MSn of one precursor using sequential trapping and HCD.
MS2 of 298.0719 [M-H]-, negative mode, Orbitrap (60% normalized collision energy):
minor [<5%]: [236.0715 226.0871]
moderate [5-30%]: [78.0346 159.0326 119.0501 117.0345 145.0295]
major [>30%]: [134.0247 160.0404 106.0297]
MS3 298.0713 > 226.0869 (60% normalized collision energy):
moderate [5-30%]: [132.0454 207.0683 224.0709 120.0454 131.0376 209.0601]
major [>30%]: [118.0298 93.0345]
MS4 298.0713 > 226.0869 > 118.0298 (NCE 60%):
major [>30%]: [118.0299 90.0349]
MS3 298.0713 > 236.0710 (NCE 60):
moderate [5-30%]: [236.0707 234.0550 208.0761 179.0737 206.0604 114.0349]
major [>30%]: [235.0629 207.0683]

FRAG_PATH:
C16H12NO5- -(C2O3)-> C14H12NO2- -(C7H8O)-> C7H4NO-
C16H12NO5- -(CH2O3)-> C15H10NO2-
MolecularFormula: C16H13NO5
Which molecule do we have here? Avenanthramide A
Propose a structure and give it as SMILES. O=C(C=Cc1ccc(O)cc1)Nc1ccc(O)cc1C(=O)O
Family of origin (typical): Poaceae
